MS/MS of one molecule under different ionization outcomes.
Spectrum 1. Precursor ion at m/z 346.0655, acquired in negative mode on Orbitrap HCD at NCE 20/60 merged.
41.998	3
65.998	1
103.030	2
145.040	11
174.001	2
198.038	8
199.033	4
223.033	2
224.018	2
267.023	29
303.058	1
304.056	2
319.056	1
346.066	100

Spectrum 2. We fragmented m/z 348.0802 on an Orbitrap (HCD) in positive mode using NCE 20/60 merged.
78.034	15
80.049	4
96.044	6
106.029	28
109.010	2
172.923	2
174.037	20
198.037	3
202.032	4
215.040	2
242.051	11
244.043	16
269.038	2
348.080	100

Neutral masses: 347.0728 from 346.0655 as [M-H]-, 347.0729 from 348.0802 as [M+H]+.
1. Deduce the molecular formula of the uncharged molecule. C19H13N3O2S
2. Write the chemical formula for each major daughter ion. from the [M+H]+ precursor, 242.051 C13H10N2OS+, 106.029 C6H4NO+, 80.049 C5H6N+, 78.034 C5H4N+
3. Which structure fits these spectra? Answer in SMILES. O=C(Nc1ccc(-c2nc3ccccc3s2)c(O)c1)c1cccnc1
